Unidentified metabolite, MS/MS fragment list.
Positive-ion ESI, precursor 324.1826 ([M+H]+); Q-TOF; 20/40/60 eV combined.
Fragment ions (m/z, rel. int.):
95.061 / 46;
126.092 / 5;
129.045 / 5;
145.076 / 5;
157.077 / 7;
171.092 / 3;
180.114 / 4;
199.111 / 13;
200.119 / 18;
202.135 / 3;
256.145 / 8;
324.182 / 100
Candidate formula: C18H21N5O. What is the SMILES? CC(C(=O)N1CCCN(c2ccc(C#N)cc2)CC1)n1cccn1. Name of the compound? 4-{4-[2-(1H-pyrazol-1-yl)propanoyl]-1,4-diazepan-1-yl}benzonitrile.
